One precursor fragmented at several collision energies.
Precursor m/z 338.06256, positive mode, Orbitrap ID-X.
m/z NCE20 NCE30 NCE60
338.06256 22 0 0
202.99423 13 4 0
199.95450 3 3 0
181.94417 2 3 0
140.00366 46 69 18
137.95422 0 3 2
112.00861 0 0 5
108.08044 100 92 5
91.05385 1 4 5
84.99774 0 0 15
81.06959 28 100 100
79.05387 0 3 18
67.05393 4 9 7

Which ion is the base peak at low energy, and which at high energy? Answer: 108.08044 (C7H10N+) and 81.06959 (C6H9+), respectively.
ADDUCT	[M+H]+
FRAGMENTS	202.99423 C6H7N2O2S2+; 108.08044 C7H10N+; 81.06959 C6H9+; 79.05387 C6H7+
FORMULA	C14H15N3O3S2
SMILES	CS(=O)(=O)c1sccc1-c1noc(C2(C#N)CCCCC2)n1
